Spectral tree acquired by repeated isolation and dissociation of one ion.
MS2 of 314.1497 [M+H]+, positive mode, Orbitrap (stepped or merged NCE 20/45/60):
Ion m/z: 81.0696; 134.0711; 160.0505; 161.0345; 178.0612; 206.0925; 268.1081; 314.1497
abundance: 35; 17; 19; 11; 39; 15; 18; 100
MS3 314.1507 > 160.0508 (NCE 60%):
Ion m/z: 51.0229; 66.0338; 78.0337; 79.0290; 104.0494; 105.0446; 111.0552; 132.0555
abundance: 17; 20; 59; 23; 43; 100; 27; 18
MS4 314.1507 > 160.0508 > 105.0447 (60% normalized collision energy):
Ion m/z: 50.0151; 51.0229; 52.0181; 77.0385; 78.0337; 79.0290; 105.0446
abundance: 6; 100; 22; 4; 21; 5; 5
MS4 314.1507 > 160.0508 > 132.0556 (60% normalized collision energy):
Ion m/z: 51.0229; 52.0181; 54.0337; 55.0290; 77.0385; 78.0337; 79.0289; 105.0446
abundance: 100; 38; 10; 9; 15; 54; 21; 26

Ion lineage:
C17H20N3O3+ -(C9H14O2)-> C8H6N3O+ -(C2HNO)-> C6H5N2+
C17H20N3O3+ -(C9H14O2)-> C8H6N3O+ -(CO)-> C7H6N3+
Formula: C17H19N3O3
Smiles: CCOC(=O)c1cnn2ccc(NC(=O)C3CC=CCC3)cc12
